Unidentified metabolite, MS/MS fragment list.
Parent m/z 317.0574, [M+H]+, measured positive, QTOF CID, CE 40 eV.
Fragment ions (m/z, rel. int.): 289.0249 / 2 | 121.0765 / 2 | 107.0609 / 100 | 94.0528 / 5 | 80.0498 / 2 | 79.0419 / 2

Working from [M+H]+: M = 317.0574 - 1.0073 = 316.0501 Da.
Considering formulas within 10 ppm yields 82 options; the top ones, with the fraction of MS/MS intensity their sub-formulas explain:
C16H13FN2S2 -0.9 ppm, 100%
C12H10F2N2O6 -1.8 ppm, 100%
C15H9FN2O5 +1.8 ppm, 100%
C13H11F3N2O2S +2.5 ppm, 100%
NOTE: C13H11F3N2O2S and C16H13FN2S2 tie on coverage -> reporting C13H11F3N2O2S (+2.5 ppm, RDBE 8)
Key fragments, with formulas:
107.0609 C6H7N2+, loss of C7H5F3O2S
94.0528 C5H6N2+, loss of C8H6F3O2S
Best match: N-ethyl-3,4,5-trifluoro-N-(pyridin-4-yl)benzene-1-sulfonamide (C13H11F3N2O2S), SMILES CCN(c1ccncc1)S(=O)(=O)c1cc(F)c(F)c(F)c1
